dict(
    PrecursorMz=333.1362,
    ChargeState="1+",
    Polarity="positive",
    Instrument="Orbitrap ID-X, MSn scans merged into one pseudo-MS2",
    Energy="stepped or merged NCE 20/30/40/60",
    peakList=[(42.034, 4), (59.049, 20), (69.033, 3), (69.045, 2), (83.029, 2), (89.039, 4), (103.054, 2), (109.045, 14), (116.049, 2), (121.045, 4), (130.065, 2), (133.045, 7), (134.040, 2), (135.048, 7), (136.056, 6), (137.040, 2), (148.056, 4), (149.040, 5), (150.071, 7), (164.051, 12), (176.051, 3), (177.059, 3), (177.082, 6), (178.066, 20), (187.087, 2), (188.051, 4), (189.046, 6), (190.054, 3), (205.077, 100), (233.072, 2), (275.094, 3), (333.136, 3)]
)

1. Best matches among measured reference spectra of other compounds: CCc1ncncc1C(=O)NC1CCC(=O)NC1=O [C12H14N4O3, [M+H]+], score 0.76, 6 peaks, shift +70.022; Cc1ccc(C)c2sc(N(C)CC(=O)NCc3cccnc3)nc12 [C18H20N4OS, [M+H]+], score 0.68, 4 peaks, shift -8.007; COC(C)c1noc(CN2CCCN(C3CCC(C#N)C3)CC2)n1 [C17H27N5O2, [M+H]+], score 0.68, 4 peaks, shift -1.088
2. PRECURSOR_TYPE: [M+H]+
3. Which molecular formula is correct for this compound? C16H17FN4O3
4. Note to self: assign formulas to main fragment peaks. 275.094 C13H12FN4O2+, 205.077 C11H10FN2O+, 189.046 C10H6FN2O+, 188.051 C11H7FNO+, 177.082 C10H10FN2+, 109.045 C7H6F+, 59.049 C3H7O+
5. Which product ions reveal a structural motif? 109.045 = fluorobenzyl
6. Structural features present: methoxy, benzene ring, pyrazole, aryl fluoride
7. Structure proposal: COC(C)c1noc(COc2ccc(F)cc2-c2ccnn2C)n1
